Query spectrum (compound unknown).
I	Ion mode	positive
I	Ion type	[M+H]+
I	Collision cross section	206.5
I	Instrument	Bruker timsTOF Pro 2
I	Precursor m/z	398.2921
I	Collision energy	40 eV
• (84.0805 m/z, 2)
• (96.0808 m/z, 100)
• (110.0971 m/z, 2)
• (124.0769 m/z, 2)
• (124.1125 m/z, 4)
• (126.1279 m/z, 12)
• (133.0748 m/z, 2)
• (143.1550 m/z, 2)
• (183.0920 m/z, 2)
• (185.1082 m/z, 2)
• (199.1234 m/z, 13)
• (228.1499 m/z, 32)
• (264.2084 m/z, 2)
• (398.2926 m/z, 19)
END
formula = C23H35N5O
smiles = CC(C)N1CCC(NC(=O)CN2CCC(Cc3nc4ccccc4[nH]3)CC2)CC1
name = 2-{4-[(1H-1,3-benzodiazol-2-yl)methyl]piperidin-1-yl}-N-[1-(propan-2-yl)piperidin-4-yl]acetamide
